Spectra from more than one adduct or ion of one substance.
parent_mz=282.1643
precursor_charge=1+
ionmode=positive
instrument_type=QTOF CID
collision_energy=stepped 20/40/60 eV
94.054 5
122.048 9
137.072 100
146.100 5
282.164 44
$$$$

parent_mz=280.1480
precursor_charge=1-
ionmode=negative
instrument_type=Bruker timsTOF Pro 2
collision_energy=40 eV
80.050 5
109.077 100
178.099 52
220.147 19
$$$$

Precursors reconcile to 281.1570 from 282.1643 as [M+H]+, 281.1553 from 280.1480 as [M-H]-.
Question: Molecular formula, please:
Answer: C14H23N3OS
Question: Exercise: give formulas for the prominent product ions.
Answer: from the [M-H]- precursor, 178.099 C9H12N3O-, 109.077 C6H9N2-, 80.050 C5H6N-
Question: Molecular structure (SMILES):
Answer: c1(C(=O)N2CCSC(C(C)C)C2)cc(C(C)C)[nH]n1
